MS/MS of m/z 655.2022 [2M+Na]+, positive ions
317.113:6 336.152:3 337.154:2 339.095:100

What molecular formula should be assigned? C16H16N2O5
Which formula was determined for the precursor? C32H32N4NaO10+
Major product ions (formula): 339.095 C16H16N2NaO5+
Instrument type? Bruker timsTOF Pro 2
Which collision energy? 20 eV
CCS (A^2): 247.3
